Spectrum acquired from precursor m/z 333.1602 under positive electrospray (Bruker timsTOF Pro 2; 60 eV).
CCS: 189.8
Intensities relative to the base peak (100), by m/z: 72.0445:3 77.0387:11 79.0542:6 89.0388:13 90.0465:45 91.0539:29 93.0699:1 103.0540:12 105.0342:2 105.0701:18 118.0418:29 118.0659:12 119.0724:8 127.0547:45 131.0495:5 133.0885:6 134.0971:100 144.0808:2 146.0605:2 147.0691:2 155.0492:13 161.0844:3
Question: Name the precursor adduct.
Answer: [M+H]+
Question: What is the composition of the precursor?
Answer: C21H21N2O2+
Question: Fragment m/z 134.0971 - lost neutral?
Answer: C12H9NO2
Question: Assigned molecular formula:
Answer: C21H20N2O2
Question: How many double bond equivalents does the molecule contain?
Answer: 13
Question: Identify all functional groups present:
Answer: amide, benzene ring
Question: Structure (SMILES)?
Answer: CN(C)C(=O)c1ccc(CNC(=O)c2cccc3ccccc23)cc1
